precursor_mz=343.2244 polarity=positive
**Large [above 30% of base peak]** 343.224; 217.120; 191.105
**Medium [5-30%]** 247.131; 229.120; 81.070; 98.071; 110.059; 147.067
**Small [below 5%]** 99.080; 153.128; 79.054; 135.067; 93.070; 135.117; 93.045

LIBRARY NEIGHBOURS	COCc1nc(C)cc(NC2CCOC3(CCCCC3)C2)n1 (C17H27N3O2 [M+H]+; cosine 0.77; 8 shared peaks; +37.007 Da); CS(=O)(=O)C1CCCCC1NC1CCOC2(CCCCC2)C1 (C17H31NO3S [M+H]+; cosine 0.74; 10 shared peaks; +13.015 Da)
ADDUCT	[M+H]+
CANDIDATE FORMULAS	C18H26N6O (+0.9 ppm), C18H34N2S2 (+2.3 ppm), C15H27FN6O2 (-2.4 ppm), C22H30O3 (-6.9 ppm), C17H33F3OS (-9.6 ppm); 27 CHNOPSFCl formulas within 10 ppm
FORMULA	C18H26N6O
PRECURSOR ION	C18H27N6O+
FRAGMENTS	247.131 C11H15N6O+; 229.120 C11H13N6+; 217.120 C10H13N6+; 191.105 C8H11N6+; 110.059 C6H8NO+; 99.080 C6H11O+; 98.071 C4H8N3+; 81.070 C6H9+
SMILES	C1COC2(CCCCC2)CC1Nc1cc(-n2nc(C)cc2N)ncn1
INSTRUMENT	Bruker timsTOF Pro 2
COLLISION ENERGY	stepped 20/40/60 eV
CCS	190.4
